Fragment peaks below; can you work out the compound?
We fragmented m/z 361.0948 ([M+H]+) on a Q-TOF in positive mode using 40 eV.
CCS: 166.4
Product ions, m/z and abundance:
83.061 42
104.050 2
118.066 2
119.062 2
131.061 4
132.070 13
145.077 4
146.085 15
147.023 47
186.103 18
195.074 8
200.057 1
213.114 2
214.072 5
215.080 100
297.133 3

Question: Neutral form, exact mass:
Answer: 360.0868
Question: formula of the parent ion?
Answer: C14H16F3N4O2S+
Question: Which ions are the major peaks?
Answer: 215.080 C10H10F3N2+; 83.061 C4H7N2+
Question: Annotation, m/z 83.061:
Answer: C4H7N2+
Question: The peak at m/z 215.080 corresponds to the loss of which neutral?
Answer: C4H6N2O2S
Question: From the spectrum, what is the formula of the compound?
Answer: C14H15F3N4O2S
Question: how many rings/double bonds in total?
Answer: 8
Question: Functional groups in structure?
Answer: aniline nitrogen; sulfonamide; benzene ring; imidazole; trifluoromethyl
Question: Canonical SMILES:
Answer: C1CN(S(=O)(=O)c2cn(C)cn2)c2ccccc2N1CC(F)(F)F
